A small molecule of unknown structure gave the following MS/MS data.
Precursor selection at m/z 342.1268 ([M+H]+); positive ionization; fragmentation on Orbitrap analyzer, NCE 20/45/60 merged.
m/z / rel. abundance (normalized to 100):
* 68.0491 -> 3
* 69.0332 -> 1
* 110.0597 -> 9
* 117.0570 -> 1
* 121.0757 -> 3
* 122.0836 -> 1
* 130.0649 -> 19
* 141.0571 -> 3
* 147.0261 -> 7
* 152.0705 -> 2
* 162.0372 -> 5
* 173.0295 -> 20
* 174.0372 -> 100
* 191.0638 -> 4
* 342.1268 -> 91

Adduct [M+H]+ -> M = 342.1268 - 1.0073 = 341.1195 Da
33 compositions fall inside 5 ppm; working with C18H19N3O2S (-0.8 ppm; RDBE 11).
What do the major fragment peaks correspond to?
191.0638 C10H11N2S+, loss of C8H9NO2
174.0372 C10H8NS+, loss of C8H12N2O2
173.0295 C10H7NS+, loss of C8H13N2O2
162.0372 C9H8NS+, loss of C9H12N2O2
121.0757 C7H9N2+, loss of C11H11NO2S
110.0597 C6H8NO+, loss of C12H12N2OS
Fragment-to-structure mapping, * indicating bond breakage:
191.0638 *NCc1cccnc1-c1cccs1
174.0372 *Cc1cccnc1-c1cccs1
173.0295 *Cc1cccnc1-c1cccs1
162.0372 *c1cccnc1-c1cccs1
So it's Cc1onc(C)c1CCC(=O)NCc1cccnc1-c1cccs1, which fits C18H19N3O2S.
